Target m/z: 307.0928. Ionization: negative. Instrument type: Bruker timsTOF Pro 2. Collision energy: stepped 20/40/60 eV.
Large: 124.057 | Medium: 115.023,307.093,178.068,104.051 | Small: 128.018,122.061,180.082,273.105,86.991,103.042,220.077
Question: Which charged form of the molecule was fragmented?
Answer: [M-H]-
Question: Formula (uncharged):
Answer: C15H17FN2O2S
Question: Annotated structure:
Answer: S(Cc1cc(C)no1)C(C)C(=O)Nc1ccc(C)c(F)c1
